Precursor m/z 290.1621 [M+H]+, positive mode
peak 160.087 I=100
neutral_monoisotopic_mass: 289.1539
Candidate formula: C14H19N5O2
Identify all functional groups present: amide, tertiary amine, pyridine, morpholine, pyrazole
Best-matching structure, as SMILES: Cc1nn(C)c2ncc(CN3CCOC(C(N)=O)C3)cc12
Molecule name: 4-({1,3-dimethyl-1H-pyrazolo[3,4-b]pyridin-5-yl}methyl)morpholine-2-carboxamide
Instrument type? Bruker timsTOF Pro 2
Which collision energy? 20 eV
